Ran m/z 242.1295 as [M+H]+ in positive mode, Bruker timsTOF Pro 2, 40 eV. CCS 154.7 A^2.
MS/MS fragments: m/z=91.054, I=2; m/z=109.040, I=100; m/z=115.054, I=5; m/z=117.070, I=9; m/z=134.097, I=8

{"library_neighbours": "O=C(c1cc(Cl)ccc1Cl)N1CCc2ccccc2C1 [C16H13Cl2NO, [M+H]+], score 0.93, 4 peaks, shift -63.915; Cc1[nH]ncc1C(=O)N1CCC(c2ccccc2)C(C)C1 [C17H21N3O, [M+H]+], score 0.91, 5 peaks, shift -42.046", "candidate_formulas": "C6H17ClFN7 (+1.8 ppm), C14H15N3O (+3.0 ppm), C13H20ClNO (-4.6 ppm), C9H15F4N3 (+8.3 ppm), C10H21ClFNO2 (-9.4 ppm); 11 CHNOPSFCl formulas within 10 ppm", "formula": "C14H15N3O", "fragments": "134.097 C9H12N+, 117.070 C9H9+, 109.040 C5H5N2O+", "rdbe": "9", "smiles": "Cc1cc(C(=O)NC2CC2c2ccccc2)[nH]n1", "name": "3-methyl-N-(2-phenylcyclopropyl)-1H-pyrazole-5-carboxamide"}
